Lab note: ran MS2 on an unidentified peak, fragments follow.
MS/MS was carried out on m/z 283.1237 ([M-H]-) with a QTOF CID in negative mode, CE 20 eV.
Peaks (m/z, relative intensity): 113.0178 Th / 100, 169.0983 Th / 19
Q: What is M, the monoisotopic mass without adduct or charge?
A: 284.1307
Q: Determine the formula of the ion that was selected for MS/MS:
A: C12H19N4O2S-
Q: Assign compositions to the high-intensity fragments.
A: 169.0983 C8H13N2O2-; 113.0178 C4H5N2S-
Q: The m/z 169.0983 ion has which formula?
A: C8H13N2O2-
Q: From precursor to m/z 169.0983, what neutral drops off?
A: C4H6N2S
Q: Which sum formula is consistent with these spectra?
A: C12H20N4O2S
Q: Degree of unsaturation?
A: 5
Q: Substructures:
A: alcohol; tertiary amine; urea; piperidine; thiazole
Q: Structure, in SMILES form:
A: Cc1csc(NC(=O)NCC2(O)CCN(C)CC2)n1
